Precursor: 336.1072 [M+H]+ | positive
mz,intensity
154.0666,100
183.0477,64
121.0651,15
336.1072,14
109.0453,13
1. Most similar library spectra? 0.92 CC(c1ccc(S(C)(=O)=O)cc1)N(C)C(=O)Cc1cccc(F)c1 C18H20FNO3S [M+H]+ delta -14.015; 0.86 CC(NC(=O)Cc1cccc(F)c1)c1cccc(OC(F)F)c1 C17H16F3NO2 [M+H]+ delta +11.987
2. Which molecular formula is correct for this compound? C17H18FNO3S
3. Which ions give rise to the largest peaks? 183.0477 C9H11O2S+; 154.0666 C8H9FNO+; 121.0651 C8H9O+
4. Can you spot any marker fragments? 109.0453 = fluorobenzyl
5. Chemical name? 2-(3-fluorophenyl)-N-[1-(4-methanesulfonylphenyl)ethyl]acetamide
6. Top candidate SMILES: CC(NC(=O)Cc1cccc(F)c1)c1ccc(S(C)(=O)=O)cc1
7. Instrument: Bruker timsTOF Pro 2
8. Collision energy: 20 eV
9. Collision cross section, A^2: 185.6
